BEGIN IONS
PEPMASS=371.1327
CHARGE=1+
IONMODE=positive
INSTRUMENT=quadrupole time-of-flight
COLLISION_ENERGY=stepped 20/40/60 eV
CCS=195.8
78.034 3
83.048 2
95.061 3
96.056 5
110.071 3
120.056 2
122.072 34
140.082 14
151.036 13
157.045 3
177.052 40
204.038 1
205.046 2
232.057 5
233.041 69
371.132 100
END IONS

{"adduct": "[M+H]+", "neutral_mass": "370.1241", "formula": "C19H16F2N4O2", "fragments": "233.041 C13H7F2O2+; 232.057 C13H8F2NO+; 177.052 C11H7F2+; 122.072 C6H8N3+; 110.071 C5H8N3+; 96.056 C4H6N3+; 78.034 C5H4N+", "groups": "amide; benzene ring; aryl fluoride", "smiles": "O=C(NC1CCc2ncnn2C1)c1ccc(Oc2ccc(F)c(F)c2)cc1"}
